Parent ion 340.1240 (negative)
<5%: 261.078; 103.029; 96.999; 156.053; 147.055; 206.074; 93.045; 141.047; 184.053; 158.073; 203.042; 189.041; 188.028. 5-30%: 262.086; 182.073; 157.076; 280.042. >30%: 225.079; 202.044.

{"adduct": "[M-H]-", "formula": "C17H19N5OS", "smiles": "CN(C)Cc1csc(NC(=O)c2cccn2Cc2ccncc2)n1", "instrument": "Bruker timsTOF Pro 2", "collision_energy": "40 eV", "ccs": "184.0"}
